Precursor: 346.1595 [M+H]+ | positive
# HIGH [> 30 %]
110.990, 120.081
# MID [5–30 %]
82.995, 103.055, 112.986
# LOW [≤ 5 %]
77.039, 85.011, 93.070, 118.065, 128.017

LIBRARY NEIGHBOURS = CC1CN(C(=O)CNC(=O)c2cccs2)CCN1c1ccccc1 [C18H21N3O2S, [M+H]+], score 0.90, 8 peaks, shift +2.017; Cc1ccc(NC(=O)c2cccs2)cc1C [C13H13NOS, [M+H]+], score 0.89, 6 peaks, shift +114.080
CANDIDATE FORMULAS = C18H23N3O2S (+3.3 ppm), C13H21F2N7S (-7.2 ppm), C23H23NS (-8.4 ppm); 57 CHNOPSFCl formulas within 10 ppm
FORMULA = C18H23N3O2S
SMILES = CN(C)C(CNC(=O)CCNC(=O)c1ccsc1)c1ccccc1
NAME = N-[2-(dimethylamino)-2-phenylethyl]-3-[(thiophen-3-yl)formamido]propanamide
INSTRUMENT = Bruker timsTOF Pro 2
COLLISION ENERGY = 60 eV
CCS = 178.4
